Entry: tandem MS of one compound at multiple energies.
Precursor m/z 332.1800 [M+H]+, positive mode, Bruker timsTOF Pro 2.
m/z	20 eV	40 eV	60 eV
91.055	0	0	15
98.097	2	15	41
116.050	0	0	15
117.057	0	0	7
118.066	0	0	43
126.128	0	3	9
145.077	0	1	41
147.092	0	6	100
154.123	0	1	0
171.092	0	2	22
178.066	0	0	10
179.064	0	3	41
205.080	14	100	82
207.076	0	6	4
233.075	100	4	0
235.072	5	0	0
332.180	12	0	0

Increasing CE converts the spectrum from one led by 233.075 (C12H13N2OS+) to one led by 147.092 (C9H11N2+).
Fragment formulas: 233.075 C12H13N2OS+, 205.080 C11H13N2S+, 179.064 C9H11N2S+, 147.092 C9H11N2+, 145.077 C9H9N2+, 118.066 C8H8N+, 116.050 C8H6N+, 98.097 C6H12N+. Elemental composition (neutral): C18H25N3OS. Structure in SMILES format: Cc1nc(SC(C)C(=O)N2CCCCCC2)c(C#N)c(C)c1C.
